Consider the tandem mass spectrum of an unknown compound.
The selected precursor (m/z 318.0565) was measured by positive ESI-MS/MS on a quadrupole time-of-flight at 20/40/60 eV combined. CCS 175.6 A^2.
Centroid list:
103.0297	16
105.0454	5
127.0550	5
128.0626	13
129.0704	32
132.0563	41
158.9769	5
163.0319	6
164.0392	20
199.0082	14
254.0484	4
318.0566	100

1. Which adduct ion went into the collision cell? [M+H]+
2. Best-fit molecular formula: C16H13Cl2N3
3. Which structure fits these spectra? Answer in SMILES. CC1c2cc(Cl)cc(Cl)c2CCN1c1cccc(C#N)n1
